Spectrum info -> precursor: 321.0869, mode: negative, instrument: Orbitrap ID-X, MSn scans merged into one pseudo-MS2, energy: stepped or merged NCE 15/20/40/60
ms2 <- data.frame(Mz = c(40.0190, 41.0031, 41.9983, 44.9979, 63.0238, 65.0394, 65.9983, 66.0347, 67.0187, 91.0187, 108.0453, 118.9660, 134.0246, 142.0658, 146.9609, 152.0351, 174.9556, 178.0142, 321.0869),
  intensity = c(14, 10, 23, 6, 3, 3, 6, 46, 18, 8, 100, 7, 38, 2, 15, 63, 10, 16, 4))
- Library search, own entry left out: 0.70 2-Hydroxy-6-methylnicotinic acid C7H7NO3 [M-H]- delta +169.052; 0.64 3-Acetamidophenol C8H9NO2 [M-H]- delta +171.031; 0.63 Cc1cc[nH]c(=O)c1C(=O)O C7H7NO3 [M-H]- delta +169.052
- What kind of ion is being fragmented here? [M-H]-
- exact_mass_neutral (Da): 322.0954
- Formula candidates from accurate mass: C8H16Cl2N10 (+1.6 ppm), C17H17F2O2P (+2.3 ppm), C16H16F2N2OS (-3.0 ppm), C18H14N2O4 (-3.7 ppm); 35 CHNOPSFCl formulas within 5 ppm
- Suggest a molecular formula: C18H14N2O4
- SMILES: O=C(Nc1cc(O)cc(C(=O)O)c1)Nc1ccc2ccccc2c1
- Name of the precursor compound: FzM1.8
